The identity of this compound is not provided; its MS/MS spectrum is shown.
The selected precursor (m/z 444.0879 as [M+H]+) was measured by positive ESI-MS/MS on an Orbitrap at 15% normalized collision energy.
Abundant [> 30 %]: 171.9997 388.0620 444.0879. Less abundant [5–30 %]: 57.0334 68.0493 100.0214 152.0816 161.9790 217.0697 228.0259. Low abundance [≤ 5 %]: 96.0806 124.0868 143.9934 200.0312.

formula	C16H16F3N7OS2
smiles	CCC(=O)N(c1nnc(Sc2nn3c(C(F)(F)F)nnc3c(C)c2C)s1)C1CC1
